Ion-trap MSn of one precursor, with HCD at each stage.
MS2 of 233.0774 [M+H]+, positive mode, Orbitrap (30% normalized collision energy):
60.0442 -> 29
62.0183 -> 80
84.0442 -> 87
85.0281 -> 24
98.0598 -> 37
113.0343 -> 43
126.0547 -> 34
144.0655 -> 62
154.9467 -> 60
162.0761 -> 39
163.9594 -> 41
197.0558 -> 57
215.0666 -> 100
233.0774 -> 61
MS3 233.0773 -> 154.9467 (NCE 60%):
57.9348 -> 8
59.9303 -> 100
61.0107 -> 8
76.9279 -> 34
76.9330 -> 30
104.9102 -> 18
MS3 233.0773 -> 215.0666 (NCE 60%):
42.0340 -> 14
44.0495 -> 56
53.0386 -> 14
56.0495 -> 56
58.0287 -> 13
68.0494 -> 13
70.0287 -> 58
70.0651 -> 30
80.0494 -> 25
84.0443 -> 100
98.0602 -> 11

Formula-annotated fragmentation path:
C8H13N2O6+ -(H2O)-> C8H11N2O5+
{"formula": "C8H12N2O6", "smiles": "O=C1NC2C(O)C(O)C(O)C(CO)N2C1=O", "name": "kifunensine", "main_genus": "Kitasatospora"}
